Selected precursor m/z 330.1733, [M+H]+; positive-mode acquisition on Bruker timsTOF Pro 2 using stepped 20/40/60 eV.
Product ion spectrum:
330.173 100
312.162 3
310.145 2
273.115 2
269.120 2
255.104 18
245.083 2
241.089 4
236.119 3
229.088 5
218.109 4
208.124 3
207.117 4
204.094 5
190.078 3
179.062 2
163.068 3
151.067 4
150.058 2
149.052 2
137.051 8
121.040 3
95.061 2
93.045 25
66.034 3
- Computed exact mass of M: 329.1652
- State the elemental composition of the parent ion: C17H21FN5O+
- Assign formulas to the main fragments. 255.104 C14H12FN4+, 137.051 C7H6FN2+, 93.045 C5H5N2+
- Note: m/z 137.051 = C7H6FN2+
- If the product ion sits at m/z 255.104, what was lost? C3H9NO
- From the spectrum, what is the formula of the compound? C17H20FN5O
- Sum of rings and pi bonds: 10
- Substructure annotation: amide, tertiary amine, aniline nitrogen, benzene ring, piperazine, aryl fluoride
- Proposed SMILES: Cc1cnc(C(=O)Nc2cc(F)ccc2N2CCN(C)CC2)cn1
